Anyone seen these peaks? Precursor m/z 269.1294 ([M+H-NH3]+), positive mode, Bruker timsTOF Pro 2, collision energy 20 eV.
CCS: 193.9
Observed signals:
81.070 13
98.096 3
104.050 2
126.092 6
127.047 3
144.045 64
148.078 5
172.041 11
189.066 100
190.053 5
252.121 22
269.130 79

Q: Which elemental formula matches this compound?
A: C16H19N3O2
Q: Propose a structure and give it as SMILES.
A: NC1CCC(NC(=O)c2cc(-c3ccccc3)on2)CC1
